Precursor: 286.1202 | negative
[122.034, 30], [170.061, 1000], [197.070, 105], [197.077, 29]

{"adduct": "[M-H]-", "candidate_formulas": "C15H17N3O3 (+1.7 ppm), C9H18N7O2P (+5.3 ppm), C13H14FN7 (-6.9 ppm), C7H22ClN7OS (-7.1 ppm); 28 CHNOPSFCl formulas within 10 ppm", "formula": "C15H17N3O3", "fragments": "197.070 C12H9N2O-; 122.034 C5H4N3O-", "rdbe": "9", "name": "2-{4-[3-(propan-2-yl)benzamido]-1H-pyrazol-1-yl}acetic acid", "smiles": "CC(C)c1cccc(C(=O)Nc2cnn(CC(=O)O)c2)c1", "instrument": "Bruker timsTOF Pro 2", "collision_energy": "60 eV", "ccs": "169.0"}
